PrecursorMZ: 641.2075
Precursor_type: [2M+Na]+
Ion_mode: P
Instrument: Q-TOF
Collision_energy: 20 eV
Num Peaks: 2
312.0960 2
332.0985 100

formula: C15H14F3N3O
fragments: 332.0985 C15H14F3N3NaO+
